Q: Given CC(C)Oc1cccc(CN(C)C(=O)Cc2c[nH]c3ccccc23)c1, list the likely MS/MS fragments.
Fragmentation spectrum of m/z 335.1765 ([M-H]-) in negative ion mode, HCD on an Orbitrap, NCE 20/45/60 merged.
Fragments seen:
strong (>30%): 335.1765 [C21H23N2O2-]
medium (5-30%): 293.1293 [C18H17N2O2-] 185.0711 [C11H9N2O-] 146.0605 [C9H8NO-] 136.0761 [C8H10NO-] 130.0656 [C9H8N-] 106.0417 [C7H6O-] 93.0341 [C6H5O-]
weak (<5%): 162.0554 [C9H8NO2-] 157.0527 [C10H7NO-] 156.0450 [C10H6NO-] 121.0292 92.0264 [C6H4O-]
